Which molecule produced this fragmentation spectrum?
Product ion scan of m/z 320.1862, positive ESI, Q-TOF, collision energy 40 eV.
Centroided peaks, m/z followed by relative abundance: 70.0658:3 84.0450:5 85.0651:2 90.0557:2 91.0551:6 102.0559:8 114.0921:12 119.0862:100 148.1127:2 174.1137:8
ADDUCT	[M+H]+
NEUTRAL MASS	319.1784
PRECURSOR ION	C18H26NO4+
FRAGMENTS	174.1137 C8H16NO3+; 119.0862 C9H11+; 114.0921 C6H12NO+
DIAGNOSTIC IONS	91.0551 = benzyl/tropylium
FORMULA	C18H25NO4
RDBE	7
GROUPS	carboxylic acid, amide, benzene ring
SMILES	Cc1ccc(C)c(CC(=O)N(CCC(=O)O)C2CCOCC2)c1
